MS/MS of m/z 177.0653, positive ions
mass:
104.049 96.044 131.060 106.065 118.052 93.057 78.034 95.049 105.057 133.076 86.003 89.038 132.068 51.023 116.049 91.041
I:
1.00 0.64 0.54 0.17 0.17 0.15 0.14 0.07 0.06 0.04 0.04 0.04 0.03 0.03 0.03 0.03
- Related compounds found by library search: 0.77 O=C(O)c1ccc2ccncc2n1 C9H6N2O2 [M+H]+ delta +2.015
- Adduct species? [M+H]+
- Theoretical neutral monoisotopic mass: 176.0586
- Which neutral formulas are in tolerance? C4H9ClN6 (+1.7 ppm), C9H8N2O2 (-3.1 ppm)
- Formula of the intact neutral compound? C9H8N2O2
- Neutral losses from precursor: CO2 (carbon dioxide) to 133.076; CH2O2 (formic acid (or H2O + CO)) to 131.060
- Which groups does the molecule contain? carboxylic acid; pyridine; pyrazole
- Which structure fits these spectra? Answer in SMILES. O=C(O)Cc1cnn2ccccc12
- Instrument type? Orbitrap ID-X
- CE: NCE 60%
